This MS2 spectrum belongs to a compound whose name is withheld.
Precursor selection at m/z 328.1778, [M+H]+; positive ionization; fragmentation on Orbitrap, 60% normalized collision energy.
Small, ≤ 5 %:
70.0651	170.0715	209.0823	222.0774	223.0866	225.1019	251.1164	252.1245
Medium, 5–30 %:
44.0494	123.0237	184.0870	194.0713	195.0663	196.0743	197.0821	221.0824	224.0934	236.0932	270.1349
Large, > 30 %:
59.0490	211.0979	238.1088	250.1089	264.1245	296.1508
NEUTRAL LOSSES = CH4O (methanol) to 296.1508
FORMULA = C17H21N5O2
SMILES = COCCN(CCOC)c1ncnc2c1cnn2-c1ccccc1
